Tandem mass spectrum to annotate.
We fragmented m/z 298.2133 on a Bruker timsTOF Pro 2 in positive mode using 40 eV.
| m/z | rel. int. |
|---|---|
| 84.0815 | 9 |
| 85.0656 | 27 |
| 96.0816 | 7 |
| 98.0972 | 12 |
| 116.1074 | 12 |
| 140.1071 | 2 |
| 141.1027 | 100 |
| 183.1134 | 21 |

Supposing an [M+H]+ ion, M works out to 298.2133 - 1.0073 = 297.2060 Da.
Mass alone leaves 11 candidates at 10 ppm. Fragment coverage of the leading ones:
C8H27N9OS +0.3 ppm, 43%
C15H27N3O3 +2.6 ppm, 100%
C13H24FN7 -5.7 ppm, 89%
Assigning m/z 183.1134 as C9H15N2O2+ works for C15H27N3O3; the same peak has no subformula in C13H24FN7.
The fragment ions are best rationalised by C15H27N3O3 (delta +2.6 ppm, RDBE 4).
Sub-formulas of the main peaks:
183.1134 C9H15N2O2+, loss of C6H13NO
141.1027 C7H13N2O+, loss of C8H15NO2
116.1074 C6H14NO+, loss of C9H14N2O2
98.0972 C6H12N+, loss of C9H16N2O3
85.0656 C5H9O+, loss of C10H19N3O2
Which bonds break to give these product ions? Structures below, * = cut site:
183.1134 *C(=O)NCC1CCCN(C(C)=O)C1
116.1074 *N(C)C1CC(OC)C1
98.0972 *CC1CCCN(*)C1
85.0656 *C1CC(OC)C1
Result: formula C15H27N3O3, SMILES C(C)(=O)N1CCCC(CNC(=O)N(C)C2CC(OC)C2)C1
Isomers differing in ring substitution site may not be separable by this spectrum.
